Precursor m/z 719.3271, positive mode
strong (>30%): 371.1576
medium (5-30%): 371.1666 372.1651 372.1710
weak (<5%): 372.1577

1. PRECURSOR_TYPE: [2M+Na]+
2. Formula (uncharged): C19H20N6O
3. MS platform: Bruker timsTOF Pro 2
4. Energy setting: 40 eV
5. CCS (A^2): 254.3
